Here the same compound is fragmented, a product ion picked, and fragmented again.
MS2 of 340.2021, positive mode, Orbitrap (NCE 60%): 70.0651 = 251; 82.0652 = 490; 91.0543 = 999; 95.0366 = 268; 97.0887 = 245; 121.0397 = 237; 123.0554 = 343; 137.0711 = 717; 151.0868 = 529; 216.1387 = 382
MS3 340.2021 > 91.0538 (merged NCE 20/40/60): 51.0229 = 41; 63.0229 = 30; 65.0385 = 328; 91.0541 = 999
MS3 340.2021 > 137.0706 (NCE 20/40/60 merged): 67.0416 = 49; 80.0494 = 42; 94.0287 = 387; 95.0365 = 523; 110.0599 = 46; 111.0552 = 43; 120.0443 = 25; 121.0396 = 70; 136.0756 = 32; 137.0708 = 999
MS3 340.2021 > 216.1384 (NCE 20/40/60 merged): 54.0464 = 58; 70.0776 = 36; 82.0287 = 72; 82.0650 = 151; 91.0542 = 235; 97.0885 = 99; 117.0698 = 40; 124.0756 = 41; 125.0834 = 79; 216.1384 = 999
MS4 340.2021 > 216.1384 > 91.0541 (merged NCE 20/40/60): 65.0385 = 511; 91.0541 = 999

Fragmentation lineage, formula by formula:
C20H26N3O2+ -(C13H19N3O2)-> C7H7+
C20H26N3O2+ -(C13H17NO)-> C7H9N2O+
C20H26N3O2+ -(C6H8N2O)-> C14H18NO+ -(C7H11NO)-> C7H7+
1. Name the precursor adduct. [M+H]+
2. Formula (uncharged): C20H25N3O2
3. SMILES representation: COc1cnccc1N1CCN(C(=O)C(C)Cc2ccccc2)CC1
